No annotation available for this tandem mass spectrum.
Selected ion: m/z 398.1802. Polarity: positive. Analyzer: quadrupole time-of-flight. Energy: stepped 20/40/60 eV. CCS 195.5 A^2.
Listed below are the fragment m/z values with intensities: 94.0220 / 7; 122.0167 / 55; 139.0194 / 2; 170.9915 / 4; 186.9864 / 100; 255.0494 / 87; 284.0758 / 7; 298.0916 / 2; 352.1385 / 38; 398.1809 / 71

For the [M+H]+ case the neutral comes to 398.1802 - 1.0073 = 397.1729 Da.
Taking C20H28FNO4S from the 87 candidates at 10 ppm (+1.6 ppm error, RDBE 7).
My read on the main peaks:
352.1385 C18H23FNO3S+, loss of ethanol (C2H6O)
255.0494 C12H12FO3S+, loss of C8H17NO
186.9864 C7H4FO3S+, loss of C13H25NO
122.0167 C7H3FO+, loss of C13H26NO3S
94.0220 C6H3F+, loss of C14H26NO4S
It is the C20H28FNO4S compound drawn as CCOCC1CCCN(C(=O)c2cc(S(=O)(=O)C3CCCC3)ccc2F)C1.
